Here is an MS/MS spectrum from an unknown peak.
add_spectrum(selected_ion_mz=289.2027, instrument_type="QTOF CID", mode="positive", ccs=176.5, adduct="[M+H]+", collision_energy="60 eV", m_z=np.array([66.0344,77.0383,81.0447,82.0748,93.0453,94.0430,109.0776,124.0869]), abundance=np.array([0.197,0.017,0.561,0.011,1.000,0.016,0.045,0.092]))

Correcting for [M+H]+, the parent compound comes out at 289.2027 - 1.0073 = 288.1954 Da.
Within 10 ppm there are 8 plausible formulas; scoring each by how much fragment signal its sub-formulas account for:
C16H24N4O +1.4 ppm, 99%
C13H25FN4O2 -2.5 ppm, 99%
C14H29N2O2P -4.3 ppm, 47%
C15H29ClN2O -4.9 ppm, 6%
C9H21FN10 +6.8 ppm, 99%
Fragment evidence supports C16H24N4O and C9H21FN10 equally; accepted formula C16H24N4O at +1.4 ppm with RDBE 7.
Fragment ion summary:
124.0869 C6H10N3+, loss of C10H15NO
109.0776 C6H9N2+, loss of C10H16N2O
93.0453 C5H5N2+, loss of C11H20N2O
81.0447 C4H5N2+, loss of C12H20N2O
66.0344 C4H4N+, loss of C12H21N3O
Match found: C16H24N4O / CN(Cc1cnccn1)C(=O)NC1CC1C1CCCCC1
